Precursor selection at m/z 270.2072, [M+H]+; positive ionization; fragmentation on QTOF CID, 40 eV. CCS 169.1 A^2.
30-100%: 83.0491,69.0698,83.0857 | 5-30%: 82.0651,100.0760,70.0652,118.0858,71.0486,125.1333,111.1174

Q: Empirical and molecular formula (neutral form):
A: C15H27NO3
Q: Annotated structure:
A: CC1(C)CCCC(CC(=O)NCC2(O)CCOC2)C1
